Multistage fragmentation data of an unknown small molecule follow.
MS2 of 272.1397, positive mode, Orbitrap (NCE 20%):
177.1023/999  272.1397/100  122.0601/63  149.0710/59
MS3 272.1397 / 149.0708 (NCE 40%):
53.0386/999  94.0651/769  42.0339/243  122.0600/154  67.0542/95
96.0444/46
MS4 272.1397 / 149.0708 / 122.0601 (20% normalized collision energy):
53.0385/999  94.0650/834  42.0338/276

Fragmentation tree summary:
C15H18N3O2+, minus C7H9NO gives C8H9N2O+, minus CHN gives C7H8NO+
Which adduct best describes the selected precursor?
[M+H]+
Which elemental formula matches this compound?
C15H17N3O2
Give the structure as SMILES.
CCN(C(=O)c1oc(C2CC2)nc1C)c1ccncc1
